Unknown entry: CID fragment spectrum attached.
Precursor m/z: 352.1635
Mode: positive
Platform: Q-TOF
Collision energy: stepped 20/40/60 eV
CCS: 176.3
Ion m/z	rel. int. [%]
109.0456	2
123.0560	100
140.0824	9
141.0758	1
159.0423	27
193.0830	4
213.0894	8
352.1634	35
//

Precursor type [M+H]+; M(neutral) = 352.1635 - 1.0073 = 351.1562 Da.
Taking C18H20F3N3O from the 53 candidates at 10 ppm (+1.1 ppm error, RDBE 9).
Consistent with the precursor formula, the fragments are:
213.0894 C12H12F3+, loss of C6H9N3O
159.0423 C8H6F3+, loss of C10H15N3O
140.0824 C6H10N3O+, loss of C12H11F3
123.0560 C6H7N2O+, loss of C12H14F3N
Substructure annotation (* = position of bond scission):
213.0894 *C1CCCC1c1ccc(C(F)(F)F)cc1
159.0423 *C(*)c1ccc(C(F)(F)F)cc1
140.0824 *NC(=O)c1n[nH]c(C)c1C
123.0560 *C(=O)c1n[nH]c(C)c1C
Spectrum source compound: Cc1[nH]nc(C(=O)NC2CCCC2c2ccc(C(F)(F)F)cc2)c1C, C18H20F3N3O.
